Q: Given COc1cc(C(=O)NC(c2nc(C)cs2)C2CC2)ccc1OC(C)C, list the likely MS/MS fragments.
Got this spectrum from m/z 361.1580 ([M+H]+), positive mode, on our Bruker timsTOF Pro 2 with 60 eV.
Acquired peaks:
peak 152.052 / 0.45; peak 151.040 / 1.00; peak 150.038 / 0.52; peak 137.030 / 0.81; peak 123.044 / 0.64; peak 112.022 / 0.14; peak 108.021 / 0.31; peak 77.039 / 0.11
